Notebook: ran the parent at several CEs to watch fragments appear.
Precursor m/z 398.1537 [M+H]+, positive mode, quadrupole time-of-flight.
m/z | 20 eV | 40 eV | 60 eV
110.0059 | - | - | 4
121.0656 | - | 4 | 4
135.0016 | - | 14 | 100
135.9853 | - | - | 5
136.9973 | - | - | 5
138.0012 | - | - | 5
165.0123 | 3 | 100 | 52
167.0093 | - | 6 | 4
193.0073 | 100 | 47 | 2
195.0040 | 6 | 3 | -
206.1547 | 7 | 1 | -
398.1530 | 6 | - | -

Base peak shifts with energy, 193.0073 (C8H5N2O2S+) first, then 135.0016 (C6H3N2S+) at the top of the ramp.
{"formula": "C21H23N3O3S", "smiles": "COc1ccc(C2CCCCCN2C(=O)Cn2cnc3sccc3c2=O)cc1", "name": "3-{2-[2-(4-methoxyphenyl)azepan-1-yl]-2-oxoethyl}-3H,4H-thieno[2,3-d]pyrimidin-4-one"}
